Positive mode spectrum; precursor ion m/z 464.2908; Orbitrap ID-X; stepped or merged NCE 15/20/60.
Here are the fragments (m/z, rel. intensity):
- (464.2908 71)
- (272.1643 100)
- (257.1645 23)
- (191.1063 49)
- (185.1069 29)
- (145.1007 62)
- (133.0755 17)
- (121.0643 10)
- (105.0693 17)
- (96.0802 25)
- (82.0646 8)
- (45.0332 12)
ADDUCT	[M+H]+
PRECURSOR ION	C28H38N3O3+
FORMULA	C28H37N3O3
RDBE	12
SMILES	c1ccc2nc(C3CCN(CCc4ccc(C(C)(C)C(=O)O)cc4)CC3)n(CCOCC)c2c1
NAME	Bilastine
